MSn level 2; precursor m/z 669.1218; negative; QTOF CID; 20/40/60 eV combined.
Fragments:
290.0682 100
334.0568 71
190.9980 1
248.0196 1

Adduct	[2M-H]-
Formula	C13H15F2NO5S
